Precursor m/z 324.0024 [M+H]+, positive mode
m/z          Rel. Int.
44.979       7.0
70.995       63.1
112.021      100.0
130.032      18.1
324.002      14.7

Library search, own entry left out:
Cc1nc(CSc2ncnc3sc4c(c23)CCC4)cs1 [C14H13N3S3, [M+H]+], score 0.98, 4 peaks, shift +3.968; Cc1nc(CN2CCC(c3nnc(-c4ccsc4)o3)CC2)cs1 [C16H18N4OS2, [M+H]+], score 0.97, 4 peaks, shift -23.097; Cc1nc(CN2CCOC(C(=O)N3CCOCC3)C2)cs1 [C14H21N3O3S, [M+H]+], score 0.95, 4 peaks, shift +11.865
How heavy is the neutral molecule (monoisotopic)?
322.9954
Formula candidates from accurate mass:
C13H10ClN3OS2 (-0.8 ppm), C9H11FN3O3PS2 (-3.8 ppm), C9H10Cl2F3NO4 (+3.8 ppm); 42 CHNOPSFCl formulas within 5 ppm
Write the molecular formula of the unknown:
C13H10ClN3OS2
Q: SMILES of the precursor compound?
Cc1nc(CSc2nnc(-c3ccc(Cl)cc3)o2)cs1
Instrument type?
Orbitrap ID-X
Which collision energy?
NCE 20/30/60 merged
